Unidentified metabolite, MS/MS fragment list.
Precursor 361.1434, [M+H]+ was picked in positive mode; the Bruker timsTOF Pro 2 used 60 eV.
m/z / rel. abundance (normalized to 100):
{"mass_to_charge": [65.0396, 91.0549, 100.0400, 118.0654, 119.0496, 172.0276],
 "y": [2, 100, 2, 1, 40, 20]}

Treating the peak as [M+H]+ leaves a neutral of 361.1434 - 1.0073 = 360.1361 Da.
Taking C18H21ClN4O2 from the 93 candidates at 10 ppm (+2.3 ppm error, RDBE 10).
Given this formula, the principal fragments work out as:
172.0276 C6H7ClN3O+, loss of C12H15NO
119.0496 C8H7O+, loss of C10H15ClN4O
91.0549 C7H7+, loss of C11H15ClN4O2
In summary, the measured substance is Cc1ccccc1C(=O)NC1CCN(c2cnn(C)c(=O)c2Cl)CC1, of composition C18H21ClN4O2.
